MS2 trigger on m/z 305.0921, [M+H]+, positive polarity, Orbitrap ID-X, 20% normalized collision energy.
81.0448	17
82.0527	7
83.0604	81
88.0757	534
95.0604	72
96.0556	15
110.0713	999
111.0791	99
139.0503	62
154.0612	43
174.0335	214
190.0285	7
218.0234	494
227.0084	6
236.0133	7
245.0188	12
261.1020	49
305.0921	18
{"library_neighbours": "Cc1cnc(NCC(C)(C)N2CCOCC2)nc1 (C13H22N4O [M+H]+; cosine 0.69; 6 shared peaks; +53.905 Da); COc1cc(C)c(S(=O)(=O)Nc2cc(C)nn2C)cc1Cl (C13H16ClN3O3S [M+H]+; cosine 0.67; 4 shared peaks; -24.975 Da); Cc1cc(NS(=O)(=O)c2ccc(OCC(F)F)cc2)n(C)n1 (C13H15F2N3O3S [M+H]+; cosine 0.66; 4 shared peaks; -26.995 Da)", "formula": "C10H16N4O5S", "fragments": "218.0234 C6H8N3O4S+, 110.0713 C5H8N3+, 88.0757 C4H10NO+", "neutral_losses": "C4H9NO (morpholine) to 218.0234", "groups": "carboxylic acid; sulfonamide; morpholine; pyrazole", "smiles": "Cn1nccc1C(NS(=O)(=O)N1CCOCC1)C(=O)O"}
